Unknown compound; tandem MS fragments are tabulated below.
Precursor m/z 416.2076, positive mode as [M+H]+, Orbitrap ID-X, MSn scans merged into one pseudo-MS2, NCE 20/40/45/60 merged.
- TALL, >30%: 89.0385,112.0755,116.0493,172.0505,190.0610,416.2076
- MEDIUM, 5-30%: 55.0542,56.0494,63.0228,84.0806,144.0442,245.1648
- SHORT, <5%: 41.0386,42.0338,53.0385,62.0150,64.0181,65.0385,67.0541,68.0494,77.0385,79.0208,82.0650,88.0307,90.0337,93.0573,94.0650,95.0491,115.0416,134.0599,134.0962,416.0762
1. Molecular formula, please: C24H25N5O2
2. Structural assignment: c12ccccc1CC(C)N2C(=O)C1CCN(C(=O)c2cc(-c3ccncc3)n[nH]2)CC1
3. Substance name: 2-METHYL-1-{1-[5-(PYRIDIN-4-YL)-1H-PYRAZOLE-3-CARBONYL]PIPERIDINE-4-CARBONYL}-2,3-DIHYDRO-1H-INDOLE
